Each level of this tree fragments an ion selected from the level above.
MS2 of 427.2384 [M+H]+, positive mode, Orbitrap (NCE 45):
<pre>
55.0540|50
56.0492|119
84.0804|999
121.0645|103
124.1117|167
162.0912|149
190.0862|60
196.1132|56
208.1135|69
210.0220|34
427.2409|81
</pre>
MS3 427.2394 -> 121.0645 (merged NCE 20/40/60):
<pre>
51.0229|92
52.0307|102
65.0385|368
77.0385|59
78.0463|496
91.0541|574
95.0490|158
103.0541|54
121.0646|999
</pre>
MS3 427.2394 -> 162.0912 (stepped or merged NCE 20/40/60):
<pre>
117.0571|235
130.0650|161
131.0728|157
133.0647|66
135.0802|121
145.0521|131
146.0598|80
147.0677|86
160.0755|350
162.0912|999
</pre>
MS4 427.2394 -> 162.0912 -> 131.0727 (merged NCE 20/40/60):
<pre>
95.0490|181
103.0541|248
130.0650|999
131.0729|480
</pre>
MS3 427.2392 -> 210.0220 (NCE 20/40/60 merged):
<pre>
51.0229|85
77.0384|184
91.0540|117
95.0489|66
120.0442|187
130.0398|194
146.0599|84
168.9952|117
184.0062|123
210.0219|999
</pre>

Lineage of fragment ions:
C25H32FN2O3+ -(C17H23FN2O2)-> C8H9O+
C25H32FN2O3+ -(C15H20FNO2)-> C10H12NO+ -(CH3O)-> C9H9N+
formula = C25H31FN2O3
smiles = COc1cccc(CC(=O)N2CCC(N3CCC(Oc4ccccc4F)CC3)CC2)c1
